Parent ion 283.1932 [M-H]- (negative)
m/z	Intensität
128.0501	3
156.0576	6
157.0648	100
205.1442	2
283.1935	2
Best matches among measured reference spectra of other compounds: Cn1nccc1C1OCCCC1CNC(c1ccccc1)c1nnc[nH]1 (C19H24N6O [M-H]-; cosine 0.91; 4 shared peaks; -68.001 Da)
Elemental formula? C17H24N4
What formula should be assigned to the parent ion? C17H23N4-
Elucidated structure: c1ccc(C(NC2CCCCCCC2)c2nnc[nH]2)cc1
Instrument: Bruker timsTOF Pro 2
Energy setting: 40 eV
Collision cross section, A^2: 176.1
